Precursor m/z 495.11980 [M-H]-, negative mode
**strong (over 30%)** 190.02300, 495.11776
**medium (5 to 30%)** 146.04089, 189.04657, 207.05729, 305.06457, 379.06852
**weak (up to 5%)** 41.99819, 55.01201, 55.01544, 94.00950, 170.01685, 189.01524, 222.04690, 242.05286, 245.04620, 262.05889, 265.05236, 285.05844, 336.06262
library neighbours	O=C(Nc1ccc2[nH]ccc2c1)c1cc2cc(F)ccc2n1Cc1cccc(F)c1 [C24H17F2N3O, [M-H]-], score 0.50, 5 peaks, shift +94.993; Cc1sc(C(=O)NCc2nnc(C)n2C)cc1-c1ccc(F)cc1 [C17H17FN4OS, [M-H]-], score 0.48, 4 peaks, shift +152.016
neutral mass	496.1271
candidate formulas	C24H16F4N6O2 (0.0 ppm), C18H24ClF3N6O3S (-0.1 ppm), C13H27ClF5N4O6P (-1.2 ppm), C17H29Cl2F3N4O3S (-3.8 ppm), C26H19F3N2O5 (+5.0 ppm); 239 CHNOPSFCl formulas within 5 ppm
formula	C24H16F4N6O2
fragments	190.02300 C6H3F3N3O-, 189.04657 C10H6FN2O-, 146.04089 C9H5FN-
smiles	O=C(N)c1cc(C(=O)Nc2c(C(F)(F)F)nn(Cc3ccc(C#N)cc3)c2C)c2ccc(F)cc2n1
instrument	Orbitrap ID-X
collision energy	merged NCE 20/45/60
